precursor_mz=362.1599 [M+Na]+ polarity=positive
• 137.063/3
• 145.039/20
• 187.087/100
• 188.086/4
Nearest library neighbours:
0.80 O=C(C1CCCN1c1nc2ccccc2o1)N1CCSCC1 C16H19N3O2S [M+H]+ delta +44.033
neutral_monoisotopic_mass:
339.1695
Candidate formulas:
C18H21N5O2 (+3.4 ppm), C13H22ClN9 (+5.9 ppm), C12H26FN5O3S (-9.9 ppm); 32 CHNOPSFCl formulas within 10 ppm
Molecular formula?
C18H21N5O2
Identify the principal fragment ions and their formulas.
187.087 C11H11N2O+; 145.039 C8H5N2O+
Top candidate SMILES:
Cc1nc(C2CCCN2C(=O)c2ccc3c(c2)ncn3C(C)C)no1
Instrument:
Bruker timsTOF Pro 2
Collision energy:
40 eV
Collision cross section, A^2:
198.8
